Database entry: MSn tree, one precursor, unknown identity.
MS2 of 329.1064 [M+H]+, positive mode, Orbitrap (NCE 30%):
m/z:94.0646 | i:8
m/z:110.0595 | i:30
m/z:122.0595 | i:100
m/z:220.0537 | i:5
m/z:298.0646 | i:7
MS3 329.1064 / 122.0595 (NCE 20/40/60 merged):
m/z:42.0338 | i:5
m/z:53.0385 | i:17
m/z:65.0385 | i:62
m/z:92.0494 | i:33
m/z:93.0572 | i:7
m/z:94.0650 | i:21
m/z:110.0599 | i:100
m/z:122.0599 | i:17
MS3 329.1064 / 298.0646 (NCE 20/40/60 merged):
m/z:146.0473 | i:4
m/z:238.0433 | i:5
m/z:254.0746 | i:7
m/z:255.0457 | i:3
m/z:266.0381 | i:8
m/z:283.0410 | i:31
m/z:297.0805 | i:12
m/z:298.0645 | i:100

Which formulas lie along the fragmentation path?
C16H17N4O2S+, minus C9H9N3OS gives C7H8NO+
C16H17N4O2S+, minus CH5N gives C15H12N3O2S+
Question: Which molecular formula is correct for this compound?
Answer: C16H16N4O2S
Question: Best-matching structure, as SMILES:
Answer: COc1ncccc1CN(C)C(=O)c1cc(-c2cccs2)[nH]n1
Question: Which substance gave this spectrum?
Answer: N-[(2-METHOXYPYRIDIN-3-YL)METHYL]-N-METHYL-3-(THIOPHEN-2-YL)-1H-PYRAZOLE-5-CARBOXAMIDE
